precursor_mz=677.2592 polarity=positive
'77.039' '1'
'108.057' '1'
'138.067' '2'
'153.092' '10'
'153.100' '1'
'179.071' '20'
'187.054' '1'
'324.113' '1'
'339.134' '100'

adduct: [2M+H]+
formula: C19H18N2O4
smiles: COc1cc(C(=O)Nc2ccc(-c3cnco3)cc2)cc(OC)c1C
instrument: Bruker timsTOF Pro 2
collision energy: stepped 20/40/60 eV
ccs: 285.5
